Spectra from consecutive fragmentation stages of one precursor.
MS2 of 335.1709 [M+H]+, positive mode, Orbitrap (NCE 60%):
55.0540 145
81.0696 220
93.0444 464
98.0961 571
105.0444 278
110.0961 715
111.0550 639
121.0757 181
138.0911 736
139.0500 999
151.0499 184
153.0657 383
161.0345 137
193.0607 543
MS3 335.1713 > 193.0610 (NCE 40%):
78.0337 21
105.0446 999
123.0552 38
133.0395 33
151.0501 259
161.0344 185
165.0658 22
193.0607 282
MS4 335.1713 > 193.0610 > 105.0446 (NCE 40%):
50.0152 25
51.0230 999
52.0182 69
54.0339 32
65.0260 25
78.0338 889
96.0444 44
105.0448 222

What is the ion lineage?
C16H23N4O4+ -(C7H14N2O)-> C9H9N2O3+ -(C3H4O3)-> C6H5N2+
Best-fit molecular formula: C16H22N4O4
Annotated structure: COC(=O)c1cccc(NC(=O)CNC2(C(N)=O)CCCCC2)n1
